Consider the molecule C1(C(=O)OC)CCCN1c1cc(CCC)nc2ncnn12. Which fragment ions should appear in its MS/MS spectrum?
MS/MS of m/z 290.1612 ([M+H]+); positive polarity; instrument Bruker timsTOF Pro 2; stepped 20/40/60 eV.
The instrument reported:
- low (below 5%): 107.0480, 133.0535, 136.0863, 137.0830, 148.0765, 190.1094, 193.1085, 204.1281
- mid (5-30%): 162.0893, 176.1056, 202.1090, 203.1177, 230.1407
- high (above 30% of base peak): 290.1618
CCS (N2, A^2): 166.5
